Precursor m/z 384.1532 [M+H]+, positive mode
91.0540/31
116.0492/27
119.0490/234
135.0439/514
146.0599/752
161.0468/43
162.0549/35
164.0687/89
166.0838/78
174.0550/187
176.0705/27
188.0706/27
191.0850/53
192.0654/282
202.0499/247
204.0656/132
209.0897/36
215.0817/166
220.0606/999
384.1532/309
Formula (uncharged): C18H20F3N3O3. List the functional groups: amide, methoxy, tertiary amine, benzene ring, pyrrolidine, trifluoromethyl. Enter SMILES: COc1ccc(-c2ocnc2C(=O)NCC2CCN(CC(F)(F)F)C2)cc1. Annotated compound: 5-(4-methoxyphenyl)-N-{[1-(2,2,2-trifluoroethyl)pyrrolidin-3-yl]methyl}-1,3-oxazole-4-carboxamide. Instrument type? Orbitrap ID-X. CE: NCE 20/30/60 merged.
